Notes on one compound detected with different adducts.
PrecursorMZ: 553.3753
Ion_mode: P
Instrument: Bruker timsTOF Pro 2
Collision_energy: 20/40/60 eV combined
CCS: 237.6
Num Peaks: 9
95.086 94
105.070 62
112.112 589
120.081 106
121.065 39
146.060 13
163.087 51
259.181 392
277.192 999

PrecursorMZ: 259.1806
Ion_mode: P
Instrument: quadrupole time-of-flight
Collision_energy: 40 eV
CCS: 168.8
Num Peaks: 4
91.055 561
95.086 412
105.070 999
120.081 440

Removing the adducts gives 276.1840 from 553.3753 as [2M+H]+; 276.1839 from 259.1806 as [M+H-H2O]+.
What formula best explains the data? C16H24N2O2
Identify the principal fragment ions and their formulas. from the [M+H-H2O]+ precursor, 120.081 C8H10N+; 105.070 C8H9+; 95.086 C7H11+; 91.055 C7H7+
Resolved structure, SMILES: CCC1(CNC(=O)NCc2cccc(CO)c2)CCC1
